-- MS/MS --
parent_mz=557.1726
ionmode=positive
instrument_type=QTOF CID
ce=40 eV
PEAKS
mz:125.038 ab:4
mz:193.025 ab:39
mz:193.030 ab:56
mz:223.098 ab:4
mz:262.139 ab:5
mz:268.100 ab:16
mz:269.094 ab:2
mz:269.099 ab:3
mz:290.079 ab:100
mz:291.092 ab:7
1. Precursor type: [2M+Na]+
2. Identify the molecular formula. C13H14FNO4
3. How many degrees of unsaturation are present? 7
4. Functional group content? carboxylic acid; amide; benzene ring; aryl fluoride
5. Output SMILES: O=C(O)CN(C(=O)COc1ccccc1F)C1CC1
